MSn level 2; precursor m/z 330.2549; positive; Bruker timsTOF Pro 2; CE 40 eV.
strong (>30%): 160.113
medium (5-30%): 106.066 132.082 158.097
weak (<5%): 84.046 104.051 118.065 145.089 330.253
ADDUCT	[M+H]+
FORMULA	C20H31N3O
SMILES	C1CC(NC2CCN(c3ccccc3)CC2)C(C(C)(C)C)NC1=O
